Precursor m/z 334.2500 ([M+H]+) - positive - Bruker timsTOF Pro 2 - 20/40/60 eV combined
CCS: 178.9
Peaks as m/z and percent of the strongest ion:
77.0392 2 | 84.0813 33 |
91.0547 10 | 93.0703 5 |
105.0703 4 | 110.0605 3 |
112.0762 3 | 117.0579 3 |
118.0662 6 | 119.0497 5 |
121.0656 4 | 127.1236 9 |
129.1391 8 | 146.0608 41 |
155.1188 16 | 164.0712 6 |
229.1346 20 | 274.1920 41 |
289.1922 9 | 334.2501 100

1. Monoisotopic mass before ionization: 333.2416
2. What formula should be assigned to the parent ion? C19H32N3O2+
3. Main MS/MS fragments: 274.1920 C16H24N3O+; 146.0608 C9H8NO+; 84.0813 C5H10N+
4. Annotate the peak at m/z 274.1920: C16H24N3O+
5. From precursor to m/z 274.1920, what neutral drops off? C3H8O
6. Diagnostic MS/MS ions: 91.0547 = benzyl/tropylium; 84.0813 = tetrahydropyridinium (piperidine type)
7. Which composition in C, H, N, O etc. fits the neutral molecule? C19H31N3O2
8. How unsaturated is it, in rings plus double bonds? 6
9. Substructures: tertiary amine, urea, benzene ring, piperidine
10. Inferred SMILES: CC(C)OCc1ccccc1CNC(=O)N1CCCC(N(C)C)C1
